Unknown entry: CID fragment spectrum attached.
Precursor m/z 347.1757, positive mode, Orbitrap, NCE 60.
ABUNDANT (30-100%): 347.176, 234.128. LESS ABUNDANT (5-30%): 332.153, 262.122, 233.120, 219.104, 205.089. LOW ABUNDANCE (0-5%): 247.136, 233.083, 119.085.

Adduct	[M+H]+
Neutral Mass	346.1681
Precursor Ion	C22H23N2O2+
Fragments	332.153 C21H20N2O2+; 262.122 C18H16NO+; 234.128 C17H16N+; 233.120 C17H15N+; 219.104 C16H13N+
Neutral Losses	CH3 (a methyl radical) to 332.153
Formula	C22H22N2O2
Rdbe	13
Groups	amide; benzene ring; pyridine; morpholine
Smiles	CCc1ccc(-c2cc(C(=O)N3CCOCC3)c3ccccc3n2)cc1
Name	2-(4-ethylphenyl)-4-(4-morpholinylcarbonyl)quinoline
